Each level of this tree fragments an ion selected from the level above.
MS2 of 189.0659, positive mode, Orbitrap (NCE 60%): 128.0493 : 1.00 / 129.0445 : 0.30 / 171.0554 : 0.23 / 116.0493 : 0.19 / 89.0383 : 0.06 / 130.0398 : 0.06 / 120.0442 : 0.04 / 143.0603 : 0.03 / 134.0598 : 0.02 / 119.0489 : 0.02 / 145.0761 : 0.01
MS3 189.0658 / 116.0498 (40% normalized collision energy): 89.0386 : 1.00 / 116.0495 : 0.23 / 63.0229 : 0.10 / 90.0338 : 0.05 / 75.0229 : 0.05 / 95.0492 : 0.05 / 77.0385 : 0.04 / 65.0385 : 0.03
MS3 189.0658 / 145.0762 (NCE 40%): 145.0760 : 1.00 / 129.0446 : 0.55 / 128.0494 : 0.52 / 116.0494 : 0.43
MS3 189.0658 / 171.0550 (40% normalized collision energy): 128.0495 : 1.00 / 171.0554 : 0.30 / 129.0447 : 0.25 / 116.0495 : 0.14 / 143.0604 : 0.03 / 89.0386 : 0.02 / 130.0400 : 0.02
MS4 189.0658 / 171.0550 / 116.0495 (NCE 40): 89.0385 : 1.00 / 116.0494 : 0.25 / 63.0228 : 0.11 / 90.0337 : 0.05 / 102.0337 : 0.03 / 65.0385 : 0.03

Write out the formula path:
C10H9N2O2+, minus CO2 gives C9H9N2+
C10H9N2O2+, minus H2O gives C10H7N2O+, minus C2HNO gives C8H6N+
1. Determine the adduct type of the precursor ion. [M+H]+
2. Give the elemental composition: C10H8N2O2
3. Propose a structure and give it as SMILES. Nc1c(C(=O)O)cnc2ccccc12
4. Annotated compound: 4-aminoquinoline-3-carboxylic Acid
